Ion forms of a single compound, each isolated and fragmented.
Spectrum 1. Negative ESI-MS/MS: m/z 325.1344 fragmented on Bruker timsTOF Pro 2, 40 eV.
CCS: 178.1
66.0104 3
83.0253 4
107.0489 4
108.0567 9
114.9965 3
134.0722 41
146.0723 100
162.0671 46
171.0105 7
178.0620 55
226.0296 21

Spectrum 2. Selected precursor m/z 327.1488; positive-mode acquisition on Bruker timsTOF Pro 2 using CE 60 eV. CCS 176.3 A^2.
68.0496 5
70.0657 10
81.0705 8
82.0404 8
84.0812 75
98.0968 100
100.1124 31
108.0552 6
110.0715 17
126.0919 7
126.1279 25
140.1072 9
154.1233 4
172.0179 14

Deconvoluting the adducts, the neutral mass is 326.1417 from 325.1344 as [M-H]-; 326.1415 from 327.1488 as [M+H]+.
1. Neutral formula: C14H22N4O3S
2. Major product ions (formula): from the [M+H]+ precursor, 126.1279 C8H16N+; 110.0715 C5H8N3+; 100.1124 C6H14N+; 98.0968 C6H12N+; 84.0812 C5H10N+
3. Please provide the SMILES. CC(C(=O)N1CCCCCC1)S(=O)(=O)c1n[nH]c(C2CC2)n1
4. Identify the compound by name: 1-(azepan-1-yl)-2-[(5-cyclopropyl-1H-1,2,4-triazol-3-yl)sulfonyl]propan-1-one
